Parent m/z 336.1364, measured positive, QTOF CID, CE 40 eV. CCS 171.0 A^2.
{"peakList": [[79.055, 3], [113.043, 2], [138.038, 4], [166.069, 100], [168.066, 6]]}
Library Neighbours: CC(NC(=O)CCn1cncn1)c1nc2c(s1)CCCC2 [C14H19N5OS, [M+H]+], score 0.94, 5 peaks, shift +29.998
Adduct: [M+H]+
Neutral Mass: 335.1279
Formula: C14H20F3N3OS
Smiles: CC(NC(=O)CCNCC(F)(F)F)c1nc2c(s1)CCCC2
